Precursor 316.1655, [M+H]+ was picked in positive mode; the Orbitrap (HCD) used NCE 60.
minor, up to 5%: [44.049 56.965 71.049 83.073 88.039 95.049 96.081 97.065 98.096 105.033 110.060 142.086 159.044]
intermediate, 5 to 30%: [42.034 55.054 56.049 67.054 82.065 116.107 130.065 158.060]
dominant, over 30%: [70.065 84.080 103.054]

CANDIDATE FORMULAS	C17H21N3O3 (-0.2 ppm), C15H23F2N3S (+0.5 ppm), C8H23FN7O3P (-0.6 ppm), C12H22ClN7O (+2.5 ppm), C12H21F4N3O2 (+3.9 ppm); 16 CHNOPSFCl formulas within 5 ppm
FORMULA	C17H21N3O3
SMILES	COC1CCCN(C(=O)NCc2coc(-c3ccccc3)n2)C1
